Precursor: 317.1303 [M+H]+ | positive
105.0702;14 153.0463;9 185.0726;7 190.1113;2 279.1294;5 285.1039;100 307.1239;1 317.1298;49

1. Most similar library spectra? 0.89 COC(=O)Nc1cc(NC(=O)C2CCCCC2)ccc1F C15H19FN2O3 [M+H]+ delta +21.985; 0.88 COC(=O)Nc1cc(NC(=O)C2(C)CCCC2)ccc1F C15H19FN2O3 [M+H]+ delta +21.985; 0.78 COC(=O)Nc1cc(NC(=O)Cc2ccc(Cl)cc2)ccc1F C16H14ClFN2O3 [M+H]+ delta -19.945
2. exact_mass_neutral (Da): 316.1223
3. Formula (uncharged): C17H17FN2O3
4. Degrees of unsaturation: 10
5. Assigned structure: O(C)C(=O)Nc1cc(NC(=O)Cc2ccccc2C)ccc1F
6. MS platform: Bruker timsTOF Pro 2
7. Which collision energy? 20 eV
8. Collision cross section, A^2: 174.5
